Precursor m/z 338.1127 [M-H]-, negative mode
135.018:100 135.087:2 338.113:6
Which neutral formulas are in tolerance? C12H22ClN3O6 (+0.8 ppm), C16H16F3N3O2 (+1.5 ppm), C12H23FN3O3PS (+5.3 ppm), C9H21F3N3O5P (+8.5 ppm), C15H18FN3O5 (-9.1 ppm); 64 CHNOPSFCl formulas within 10 ppm. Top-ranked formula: C16H16F3N3O2. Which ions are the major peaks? 135.018 C4H2F3N2-. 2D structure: CC1(NC(=O)c2ccc(Cn3ccc(C(F)(F)F)n3)cc2)COC1. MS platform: Bruker timsTOF Pro 2. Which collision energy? 20 eV. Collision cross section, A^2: 185.4.
